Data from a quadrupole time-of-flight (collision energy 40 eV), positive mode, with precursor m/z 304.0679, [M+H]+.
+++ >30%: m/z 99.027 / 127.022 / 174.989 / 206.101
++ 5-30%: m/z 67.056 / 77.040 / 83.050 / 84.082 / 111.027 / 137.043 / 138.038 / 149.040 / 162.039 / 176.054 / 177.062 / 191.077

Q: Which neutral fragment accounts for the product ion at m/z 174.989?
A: C6H11NO2
Q: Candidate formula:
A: C12H17NO4S2
Q: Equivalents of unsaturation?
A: 5
Q: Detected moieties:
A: carboxylic acid, sulfonamide, pyrrolidine, thiophene
Q: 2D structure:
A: CCc1ccc(S(=O)(=O)N2CC(C)C(C(=O)O)C2)s1
